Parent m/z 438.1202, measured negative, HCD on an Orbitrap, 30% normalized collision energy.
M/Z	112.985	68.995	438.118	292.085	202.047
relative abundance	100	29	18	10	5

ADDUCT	[M-H]-
FORMULA	C21H21ClF3N3O2
FRAGMENTS	292.085 C14H15ClN3O2-, 68.995 CF3-
NAME	CCR2 antagonist 4
SMILES	O=C(CNC(=O)c1cccc(C(F)(F)F)c1)NC1CCN(Cc2ccc(Cl)cc2)C1
